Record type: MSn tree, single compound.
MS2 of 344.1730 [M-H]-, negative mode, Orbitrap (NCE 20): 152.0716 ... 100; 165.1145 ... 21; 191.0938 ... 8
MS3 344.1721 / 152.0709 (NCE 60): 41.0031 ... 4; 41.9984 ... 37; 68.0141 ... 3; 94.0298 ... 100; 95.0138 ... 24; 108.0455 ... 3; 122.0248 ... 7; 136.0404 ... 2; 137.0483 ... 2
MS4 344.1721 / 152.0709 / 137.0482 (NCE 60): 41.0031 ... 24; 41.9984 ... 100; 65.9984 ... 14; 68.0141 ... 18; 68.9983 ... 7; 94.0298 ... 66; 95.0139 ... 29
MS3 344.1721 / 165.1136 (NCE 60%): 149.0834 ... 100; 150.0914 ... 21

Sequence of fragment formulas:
C17H22N5O3-, minus C9H12N4O gives C8H10NO2-, minus CH3 gives C7H7NO2-
C17H22N5O3-, minus C9H9NO3 gives C8H13N4-
- What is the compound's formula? C17H23N5O3
- Can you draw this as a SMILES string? COc1cc(NC(=O)Nc2c(C)nc(N(C)C)nc2C)cc(OC)c1
